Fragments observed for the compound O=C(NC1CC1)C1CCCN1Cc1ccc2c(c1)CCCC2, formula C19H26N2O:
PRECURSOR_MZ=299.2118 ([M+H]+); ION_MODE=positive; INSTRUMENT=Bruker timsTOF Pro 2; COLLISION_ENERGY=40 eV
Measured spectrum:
peak_mz 145.102 i 1000 | peak_mz 117.071 i 123 | peak_mz 130.078 i 64 | peak_mz 105.070 i 51 | peak_mz 91.055 i 33 | peak_mz 143.086 i 20
